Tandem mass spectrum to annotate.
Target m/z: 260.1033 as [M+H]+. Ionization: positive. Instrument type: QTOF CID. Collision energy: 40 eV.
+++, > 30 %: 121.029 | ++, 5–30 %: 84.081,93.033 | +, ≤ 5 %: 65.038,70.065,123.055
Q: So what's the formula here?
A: C13H13N3O3
Q: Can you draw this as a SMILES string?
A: O=C(NC1(c2ncon2)CCC1)c1ccccc1O
